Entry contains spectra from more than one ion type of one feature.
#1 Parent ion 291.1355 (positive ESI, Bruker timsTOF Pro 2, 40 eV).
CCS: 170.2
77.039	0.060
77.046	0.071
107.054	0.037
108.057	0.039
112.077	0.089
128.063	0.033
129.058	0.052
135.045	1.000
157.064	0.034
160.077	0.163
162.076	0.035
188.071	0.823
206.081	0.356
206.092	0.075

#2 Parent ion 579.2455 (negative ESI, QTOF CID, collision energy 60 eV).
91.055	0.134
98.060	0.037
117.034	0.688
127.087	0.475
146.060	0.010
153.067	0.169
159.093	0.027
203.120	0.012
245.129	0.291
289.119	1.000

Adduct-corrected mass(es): 290.1282 from 291.1355 as [M+H]+, 290.1264 from 579.2455 as [2M-H]-.
Question: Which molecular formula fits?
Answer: C15H18N2O4
Question: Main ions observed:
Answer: from the [2M-H]- precursor, 289.119 C15H17N2O4-, 245.129 C14H17N2O2-, 153.067 C7H9N2O2-, 127.087 C6H11N2O-, 117.034 C8H5O-
Question: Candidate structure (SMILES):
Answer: CC1(C)C(=O)NCCN1C(=O)Cc1cccc(C(=O)O)c1
